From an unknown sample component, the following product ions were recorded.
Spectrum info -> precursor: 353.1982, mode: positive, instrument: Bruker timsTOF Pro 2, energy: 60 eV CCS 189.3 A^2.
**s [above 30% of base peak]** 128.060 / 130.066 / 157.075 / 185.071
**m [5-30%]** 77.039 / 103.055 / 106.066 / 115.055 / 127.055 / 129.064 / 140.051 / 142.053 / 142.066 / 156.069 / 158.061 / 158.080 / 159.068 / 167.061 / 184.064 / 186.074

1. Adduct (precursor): [M+H]+
2. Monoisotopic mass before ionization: 352.1899
3. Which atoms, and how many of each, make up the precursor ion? C20H25N4O2+
4. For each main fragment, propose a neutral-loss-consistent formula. 185.071 C11H9N2O+; 157.075 C10H9N2+; 106.066 C7H8N+
5. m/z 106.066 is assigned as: C7H8N+
6. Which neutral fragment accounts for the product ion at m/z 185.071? C9H16N2O
7. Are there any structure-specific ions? 77.039 = phenyl
8. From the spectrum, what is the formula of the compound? C20H24N4O2
9. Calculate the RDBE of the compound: 11
10. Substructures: amide, tertiary amine, benzene ring, pyrrolidine
11. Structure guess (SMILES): O=C(Cn1nc(-c2ccccc2)ccc1=O)NCC1CCN(C2CC2)C1
